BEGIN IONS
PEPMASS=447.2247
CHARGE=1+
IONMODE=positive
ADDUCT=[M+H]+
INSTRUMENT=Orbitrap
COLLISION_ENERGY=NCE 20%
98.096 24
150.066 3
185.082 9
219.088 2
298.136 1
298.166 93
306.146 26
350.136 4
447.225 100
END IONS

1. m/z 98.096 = C6H12N+
2. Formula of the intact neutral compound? C23H26N8O2
3. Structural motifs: amide; piperidine; imidazole; pyrazole
4. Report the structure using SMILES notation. c12ccc(OCC3CCN(C(=O)c4ccc(-n5nc(C)cc5C)nn4)CC3)nn1cc(C)n2
